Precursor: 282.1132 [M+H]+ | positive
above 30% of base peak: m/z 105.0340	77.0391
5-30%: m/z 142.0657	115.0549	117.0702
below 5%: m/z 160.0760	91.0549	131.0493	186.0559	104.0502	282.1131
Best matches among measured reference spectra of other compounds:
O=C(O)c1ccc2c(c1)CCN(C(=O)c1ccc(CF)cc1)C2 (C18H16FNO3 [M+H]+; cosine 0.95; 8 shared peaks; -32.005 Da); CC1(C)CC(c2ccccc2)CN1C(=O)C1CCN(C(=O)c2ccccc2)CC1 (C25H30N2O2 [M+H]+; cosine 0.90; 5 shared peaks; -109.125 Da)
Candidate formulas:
C11H21Cl2N3O (-0.9 ppm), C17H15NO3 (+2.6 ppm), C15H17F2NS (+3.4 ppm), C15H12FN5 (-6.2 ppm), C12H21F2NS2 (-8.6 ppm); 26 CHNOPSFCl formulas within 10 ppm
What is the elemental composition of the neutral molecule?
C17H15NO3
Q: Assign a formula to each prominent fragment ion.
142.0657 C10H8N+, 117.0702 C9H9+, 115.0549 C9H7+, 105.0340 C7H5O+, 77.0391 C6H5+
Name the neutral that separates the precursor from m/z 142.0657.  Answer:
C7H8O3
Output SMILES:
O=C(O)c1ccc2c(c1)CN(C(=O)c1ccccc1)CC2
MS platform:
Bruker timsTOF Pro 2
Which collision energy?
40 eV
CCS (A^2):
168.4
